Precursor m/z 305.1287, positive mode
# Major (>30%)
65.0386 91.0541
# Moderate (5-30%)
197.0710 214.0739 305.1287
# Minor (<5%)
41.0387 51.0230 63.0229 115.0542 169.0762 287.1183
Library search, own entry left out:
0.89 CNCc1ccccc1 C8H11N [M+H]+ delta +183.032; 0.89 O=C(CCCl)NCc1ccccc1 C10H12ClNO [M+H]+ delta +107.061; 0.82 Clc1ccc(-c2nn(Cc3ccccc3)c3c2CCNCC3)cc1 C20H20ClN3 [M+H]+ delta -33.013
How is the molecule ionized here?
[M+H]+
exact_mass_neutral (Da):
304.1212
What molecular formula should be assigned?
C19H16N2O2
Identify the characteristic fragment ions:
91.0541 = benzyl/tropylium
Functional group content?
alcohol, benzene ring, furan, pyrazole
Structure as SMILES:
OCc1ccc(-c2nn(Cc3ccccc3)c3ccccc23)o1
Molecule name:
yc-1
Instrument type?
Orbitrap ID-X, MSn scans merged into one pseudo-MS2
Collision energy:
merged NCE 20/30/40/60
